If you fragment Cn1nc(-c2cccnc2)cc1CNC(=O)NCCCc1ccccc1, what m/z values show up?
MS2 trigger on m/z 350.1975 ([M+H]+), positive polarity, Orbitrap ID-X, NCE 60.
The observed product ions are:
strong (>30%): 215.093 [C11H11N4O+]
medium (5-30%): 172.087 [C10H10N3+] 173.095 [C10H11N3+] 189.113 [C10H13N4+]
